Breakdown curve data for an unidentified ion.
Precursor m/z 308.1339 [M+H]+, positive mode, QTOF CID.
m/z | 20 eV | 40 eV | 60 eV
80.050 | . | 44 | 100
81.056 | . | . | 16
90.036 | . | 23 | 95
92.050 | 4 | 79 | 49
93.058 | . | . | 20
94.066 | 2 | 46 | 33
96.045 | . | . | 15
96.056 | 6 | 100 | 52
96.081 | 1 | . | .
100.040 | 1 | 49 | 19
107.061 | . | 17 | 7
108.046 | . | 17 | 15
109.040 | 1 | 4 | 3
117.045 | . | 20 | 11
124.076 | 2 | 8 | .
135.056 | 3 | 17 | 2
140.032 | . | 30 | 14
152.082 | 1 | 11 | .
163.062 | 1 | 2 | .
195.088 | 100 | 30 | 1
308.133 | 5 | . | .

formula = C11H16F3N5O2
smiles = COC1CN(C(=O)N(C)CC(F)(F)F)CC1c1c[nH]nn1
name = rac-(3R,4R)-3-methoxy-N-methyl-4-(1H-1,2,3-triazol-4-yl)-N-(2,2,2-trifluoroethyl)pyrrolidine-1-carboxamide
